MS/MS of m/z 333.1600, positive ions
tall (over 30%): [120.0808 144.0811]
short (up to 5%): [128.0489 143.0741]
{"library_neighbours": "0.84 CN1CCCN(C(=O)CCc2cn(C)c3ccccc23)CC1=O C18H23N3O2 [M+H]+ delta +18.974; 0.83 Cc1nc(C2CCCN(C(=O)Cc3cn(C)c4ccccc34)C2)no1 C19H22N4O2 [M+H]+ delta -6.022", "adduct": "[M+H-NH3]+", "formula": "C21H23N3O2", "groups": "amide, benzene ring, indole", "smiles": "C(C)(NC(=O)CCc1cn(C)c2ccccc12)(C(N)=O)c1ccccc1", "instrument": "Bruker timsTOF Pro 2", "collision_energy": "40 eV", "ccs": "172.7"}
